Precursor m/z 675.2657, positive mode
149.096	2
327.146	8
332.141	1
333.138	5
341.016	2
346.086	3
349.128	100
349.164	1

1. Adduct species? [2M+Na]+
2. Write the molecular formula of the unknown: C17H18N4O3
3. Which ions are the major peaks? 349.128 C17H18N4NaO3+
4. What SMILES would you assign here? CCC(NC(=O)c1ccc2n[nH]c(=O)n2c1)c1ccc(OC)cc1
5. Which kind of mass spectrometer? Bruker timsTOF Pro 2
6. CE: 40 eV
7. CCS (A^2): 238.0
